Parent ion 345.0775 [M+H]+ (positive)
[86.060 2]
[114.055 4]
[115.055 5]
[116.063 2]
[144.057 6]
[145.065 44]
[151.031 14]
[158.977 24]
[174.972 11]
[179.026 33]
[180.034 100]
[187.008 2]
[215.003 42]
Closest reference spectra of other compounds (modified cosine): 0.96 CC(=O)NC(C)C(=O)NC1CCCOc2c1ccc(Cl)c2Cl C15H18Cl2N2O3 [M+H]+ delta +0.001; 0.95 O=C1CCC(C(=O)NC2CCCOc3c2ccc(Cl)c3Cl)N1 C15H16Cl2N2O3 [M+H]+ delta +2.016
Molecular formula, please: C15H18Cl2N2O3
Formula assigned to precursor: C15H19Cl2N2O3+
Resolved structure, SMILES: CCC(=O)NCC(=O)NC1CCCOc2c1ccc(Cl)c2Cl
MS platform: Bruker timsTOF Pro 2
CE: 40 eV
Collision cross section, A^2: 182.5
